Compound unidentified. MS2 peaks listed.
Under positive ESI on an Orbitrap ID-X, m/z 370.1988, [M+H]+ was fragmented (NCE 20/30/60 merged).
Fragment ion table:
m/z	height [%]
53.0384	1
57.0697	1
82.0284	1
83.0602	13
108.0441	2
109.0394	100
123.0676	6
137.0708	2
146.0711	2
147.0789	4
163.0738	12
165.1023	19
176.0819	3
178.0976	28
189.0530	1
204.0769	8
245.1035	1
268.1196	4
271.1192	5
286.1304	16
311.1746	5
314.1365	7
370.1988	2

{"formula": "C18H23N7O2", "smiles": "Cc1nnnn1-c1cc(NC(=O)c2cnn(C(C)(C)C)c2C)ccc1OC"}
